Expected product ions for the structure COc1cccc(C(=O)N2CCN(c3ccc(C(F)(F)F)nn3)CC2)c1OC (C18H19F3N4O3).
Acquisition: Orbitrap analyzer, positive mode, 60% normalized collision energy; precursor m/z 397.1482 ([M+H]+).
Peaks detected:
big peaks (30-100%) | 165.0547 [C9H9O3+],122.0360
mid-size peaks (5-30%) | 168.0418,150.0311,121.0282 [C7H5O2+],109.0282,95.0489 [C6H7O+],79.0540 [C6H7+]
small peaks (0-5%) | 137.0231,109.0646 [C7H9O+],105.0444 [C6H5N2+],81.0695 [C6H9+]
